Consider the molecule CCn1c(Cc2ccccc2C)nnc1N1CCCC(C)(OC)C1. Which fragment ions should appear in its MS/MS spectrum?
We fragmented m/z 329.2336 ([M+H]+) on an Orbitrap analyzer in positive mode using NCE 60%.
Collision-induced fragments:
269.1762 100 C16H21N4+
241.1449 28 C14H17N4+
229.1445 73 C13H17N4+
215.1287 17 C12H15N4+
201.1132 70 C11H13N4+
149.0818 84 C7H9N4+
127.0611 53
109.0503 15 C4H5N4+
105.0695 41 C8H9+
81.0696 14 C6H9+
81.0569 17 C5H7N+
55.0540 13 C4H7+
